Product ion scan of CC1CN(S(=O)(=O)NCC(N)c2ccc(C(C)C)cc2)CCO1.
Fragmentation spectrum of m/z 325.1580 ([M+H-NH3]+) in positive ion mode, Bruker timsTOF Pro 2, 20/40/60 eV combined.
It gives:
67.0419:6, 70.0652:6,
91.0549:14, 94.0528:21,
98.0604:100, 100.0761:21,
105.0698:8, 118.0659:50,
119.0858:6, 146.0972:7,
147.1171:34, 161.1198:8,
164.0380:8, 164.1439:6,
184.0436:10, 325.1593:8
CCS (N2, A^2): 176.3
